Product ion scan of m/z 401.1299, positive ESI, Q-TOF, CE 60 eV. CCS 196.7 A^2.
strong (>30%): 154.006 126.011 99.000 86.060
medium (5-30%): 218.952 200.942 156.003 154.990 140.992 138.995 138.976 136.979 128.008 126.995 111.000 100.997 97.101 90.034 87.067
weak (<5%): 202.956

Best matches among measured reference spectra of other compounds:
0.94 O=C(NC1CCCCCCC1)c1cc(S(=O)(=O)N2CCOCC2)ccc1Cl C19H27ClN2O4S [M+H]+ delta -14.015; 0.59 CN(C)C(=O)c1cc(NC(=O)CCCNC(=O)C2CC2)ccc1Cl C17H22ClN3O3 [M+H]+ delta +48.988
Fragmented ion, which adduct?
[M+H]+
Candidate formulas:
C18H25ClN2O4S (+0.7 ppm), C14H21ClN8O2S (+7.4 ppm), C19H15F3N6O (-8.3 ppm); 179 CHNOPSFCl formulas within 10 ppm
Deduce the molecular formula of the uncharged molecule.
C18H25ClN2O4S
Fragmentation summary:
154.006 C7H5ClNO+, 126.011 C6H5ClN+, 86.060 C4H8NO+
Elucidated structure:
CC1CCCCC1NC(=O)c1cc(S(=O)(=O)N2CCOCC2)ccc1Cl
